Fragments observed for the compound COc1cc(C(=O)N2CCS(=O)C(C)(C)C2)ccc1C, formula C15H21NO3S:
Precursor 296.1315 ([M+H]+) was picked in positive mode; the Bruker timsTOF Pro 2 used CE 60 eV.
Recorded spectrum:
(149.060 | 7) [C9H9O2+]
(121.065 | 14) [C8H9O+]
(106.042 | 16) [C7H6O+]
(105.034 | 12) [C7H5O+]
(93.070 | 3) [C7H9+]
(91.054 | 100) [C7H7+]
(77.039 | 30) [C6H5+]
(77.006 | 4) [C2H5OS+]
(65.039 | 7) [C5H5+]
